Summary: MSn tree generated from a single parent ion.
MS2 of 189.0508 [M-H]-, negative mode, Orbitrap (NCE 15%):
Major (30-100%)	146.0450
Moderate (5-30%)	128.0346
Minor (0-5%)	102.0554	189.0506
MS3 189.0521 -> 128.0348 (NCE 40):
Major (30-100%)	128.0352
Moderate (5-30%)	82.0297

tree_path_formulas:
C6H9N2O5- -(CH3NO2)-> C5H6NO3-
1. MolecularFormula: C6H10N2O5
2. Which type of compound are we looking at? Amino acids, peptides, and analogues
3. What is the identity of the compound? Carglumic acid
4. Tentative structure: O=C(N)NC(CCC(=O)O)C(=O)O
